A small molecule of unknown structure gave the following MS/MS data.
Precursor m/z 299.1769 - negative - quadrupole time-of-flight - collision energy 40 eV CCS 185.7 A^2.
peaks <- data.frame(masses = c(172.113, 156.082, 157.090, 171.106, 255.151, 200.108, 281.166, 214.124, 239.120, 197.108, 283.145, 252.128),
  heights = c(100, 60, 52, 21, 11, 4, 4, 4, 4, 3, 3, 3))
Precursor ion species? [M-H]-
Based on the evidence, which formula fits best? C18H24N2O2
Write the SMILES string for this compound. CC(O)C1(NC(=O)c2cc3cc(C(C)(C)C)ccc3[nH]2)CC1
